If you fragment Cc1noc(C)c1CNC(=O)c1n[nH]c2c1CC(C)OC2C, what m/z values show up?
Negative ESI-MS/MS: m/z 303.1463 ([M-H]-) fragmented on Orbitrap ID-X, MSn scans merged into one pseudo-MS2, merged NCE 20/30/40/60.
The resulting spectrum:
strong (>30%): 41.9984 [CNO-] 107.0615 [C6H7N2-] 150.0672 [C7H8N3O-] 194.0934 [C9H12N3O2-]
medium (5-30%): 52.0191 [C3H2N-] 54.0348 [C3H4N-] 259.1197 [C13H15N4O2-] 303.1460 [C15H19N4O3-]
